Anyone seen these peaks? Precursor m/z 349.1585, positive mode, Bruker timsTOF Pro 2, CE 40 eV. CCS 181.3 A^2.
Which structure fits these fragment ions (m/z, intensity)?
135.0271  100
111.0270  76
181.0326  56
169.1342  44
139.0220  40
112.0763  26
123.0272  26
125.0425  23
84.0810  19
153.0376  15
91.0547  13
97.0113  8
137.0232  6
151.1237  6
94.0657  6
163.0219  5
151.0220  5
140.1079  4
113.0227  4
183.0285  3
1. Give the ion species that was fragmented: [M+H]+
2. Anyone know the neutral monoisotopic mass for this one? 348.1508
3. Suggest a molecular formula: C18H24N2O3S
4. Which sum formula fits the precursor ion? C18H25N2O3S+
5. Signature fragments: 84.0810 = tetrahydropyridinium (piperidine type)
6. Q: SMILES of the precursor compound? O=C(NC1CC1)C1CCCN(C(=O)CC2OCCc3ccsc32)C1
